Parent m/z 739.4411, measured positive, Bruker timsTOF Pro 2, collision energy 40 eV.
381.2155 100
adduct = [2M+Na]+
formula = C21H30N2O3
fragments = 381.2155 C21H30N2NaO3+
